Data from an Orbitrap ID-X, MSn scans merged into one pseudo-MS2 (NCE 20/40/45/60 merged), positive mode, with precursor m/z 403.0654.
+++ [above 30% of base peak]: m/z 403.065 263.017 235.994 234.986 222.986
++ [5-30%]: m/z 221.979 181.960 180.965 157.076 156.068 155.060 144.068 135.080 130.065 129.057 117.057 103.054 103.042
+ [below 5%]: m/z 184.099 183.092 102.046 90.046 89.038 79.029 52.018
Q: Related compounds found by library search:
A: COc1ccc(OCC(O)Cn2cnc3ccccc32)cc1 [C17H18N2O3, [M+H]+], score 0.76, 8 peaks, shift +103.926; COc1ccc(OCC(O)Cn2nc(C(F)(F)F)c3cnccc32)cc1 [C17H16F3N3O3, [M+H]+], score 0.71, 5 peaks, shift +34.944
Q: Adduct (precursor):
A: [M+H]+
Q: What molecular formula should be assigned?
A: C19H19BrN2O3
Q: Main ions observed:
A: 263.017 C12H12BrN2+, 235.994 C10H9BrN2+, 234.986 C10H8BrN2+, 222.986 C9H8BrN2+, 221.979 C9H7BrN2+, 157.076 C10H9N2+, 156.068 C10H8N2+, 144.068 C9H8N2+
Q: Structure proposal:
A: C(O)(COc1ccc(OC)cc1)Cn1cnc(-c2ccc(Br)cc2)c1
